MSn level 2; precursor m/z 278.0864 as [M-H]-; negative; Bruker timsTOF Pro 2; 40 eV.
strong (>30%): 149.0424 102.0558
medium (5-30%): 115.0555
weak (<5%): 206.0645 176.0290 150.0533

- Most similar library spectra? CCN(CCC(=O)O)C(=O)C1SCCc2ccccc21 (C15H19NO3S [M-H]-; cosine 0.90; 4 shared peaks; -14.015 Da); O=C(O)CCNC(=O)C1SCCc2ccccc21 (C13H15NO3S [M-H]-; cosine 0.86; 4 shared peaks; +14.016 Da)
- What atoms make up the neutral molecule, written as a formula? C14H17NO3S
- Precursor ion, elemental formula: C14H16NO3S-
- Assigned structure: CN(CCC(=O)O)C(=O)C1SCCc2ccccc21
